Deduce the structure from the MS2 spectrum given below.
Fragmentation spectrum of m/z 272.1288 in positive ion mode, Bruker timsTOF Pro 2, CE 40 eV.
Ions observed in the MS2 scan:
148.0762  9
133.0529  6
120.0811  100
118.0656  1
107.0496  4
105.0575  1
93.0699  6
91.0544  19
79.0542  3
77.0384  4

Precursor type [M+H]+; M(neutral) = 272.1288 - 1.0073 = 271.1215 Da.
Tolerance 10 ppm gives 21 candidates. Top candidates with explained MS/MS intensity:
C9H17N7OS 0.0 ppm, 100%
C13H18FNO4 -1.7 ppm, 100%
C16H17NO3 +2.5 ppm, 100%
C11H18ClN5O +5.7 ppm, 100%
Fragment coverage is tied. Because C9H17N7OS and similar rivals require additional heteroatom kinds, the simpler C16H17NO3 is chosen (+2.5 ppm; RDBE 9).
The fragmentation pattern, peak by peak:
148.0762 C9H10NO+, loss of C7H8O2
133.0529 C8H7NO+, loss of C8H11O2
120.0811 C8H10N+, loss of C8H8O3
107.0496 C7H7O+, loss of C9H11NO2
93.0699 C7H9+, loss of C9H9NO3
91.0544 C7H7+, loss of C9H11NO3
77.0384 C6H5+, loss of C10H13NO3; phenyl
Proposed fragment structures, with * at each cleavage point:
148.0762 *C(=O)N(C)c1ccc(C)cc1
120.0811 *N(C)c1ccc(C)cc1
107.0496 *c1ccc(OC)cc1
93.0699 *c1ccc(C)cc1
The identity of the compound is COc1ccc(OC(=O)N(C)c2ccc(C)cc2)cc1, formula C16H17NO3.
